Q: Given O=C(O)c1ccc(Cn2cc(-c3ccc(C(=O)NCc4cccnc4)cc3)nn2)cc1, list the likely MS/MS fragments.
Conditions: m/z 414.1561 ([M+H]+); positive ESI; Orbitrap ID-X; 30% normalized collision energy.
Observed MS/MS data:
92.049 : 6 C6H6N+, 135.043 : 53 C8H7O2+, 234.091 : 6, 250.086 : 6, 251.105 : 54, 260.070 : 5, 278.081 : 26, 293.092 : 5, 340.144 : 100, 368.138 : 72, 386.149 : 12, 414.155 : 22 C23H20N5O3+
